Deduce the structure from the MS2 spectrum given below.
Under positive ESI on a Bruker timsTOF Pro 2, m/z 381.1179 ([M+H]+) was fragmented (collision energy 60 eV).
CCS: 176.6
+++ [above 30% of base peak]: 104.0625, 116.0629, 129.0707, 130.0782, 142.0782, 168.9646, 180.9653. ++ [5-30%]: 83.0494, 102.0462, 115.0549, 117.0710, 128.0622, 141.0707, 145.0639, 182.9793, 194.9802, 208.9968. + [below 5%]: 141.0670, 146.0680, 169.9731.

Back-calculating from [M+H]+, 381.1179 - 1.0073 yields a neutral mass of 380.1106 Da.
The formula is C18H25BrN2O2 (+1.8 ppm, RDBE 7).
Assign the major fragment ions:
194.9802 C9H8Br+, loss of C9H18N2O2
182.9793 C8H8Br+, loss of C10H18N2O2
180.9653 C8H6Br+, loss of C10H20N2O2
168.9646 C7H6Br+, loss of C11H20N2O2
142.0782 C11H10+, loss of C7H16BrN2O2
130.0782 C10H10+, loss of C8H16BrN2O2
129.0707 C10H9+, loss of C8H17BrN2O2
The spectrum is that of ({1-[4-(3-bromophenyl)oxane-4-carbonyl]pyrrolidin-3-yl}methyl)(methyl)amine, C18H25BrN2O2, SMILES CNCC1CCN(C(=O)C2(c3cccc(Br)c3)CCOCC2)C1.
